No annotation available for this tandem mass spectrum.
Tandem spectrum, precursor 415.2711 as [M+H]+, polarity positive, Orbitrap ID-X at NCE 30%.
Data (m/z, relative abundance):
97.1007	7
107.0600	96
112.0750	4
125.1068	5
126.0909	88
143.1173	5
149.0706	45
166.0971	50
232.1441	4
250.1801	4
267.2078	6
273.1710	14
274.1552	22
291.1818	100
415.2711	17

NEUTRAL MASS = 414.2631
PRECURSOR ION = C23H35N4O3+
FRAGMENTS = 291.1818 C15H23N4O2+, 166.0971 C8H12N3O+, 149.0706 C8H9N2O+, 126.0909 C7H12NO+, 107.0600 C6H7N2+
FORMULA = C23H34N4O3
RDBE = 9
GROUPS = amide; pyridine
SMILES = CC(=O)Nc1ccc(CNC(=O)C2CCC(NC(=O)CC3CCCCC3)CC2)cn1
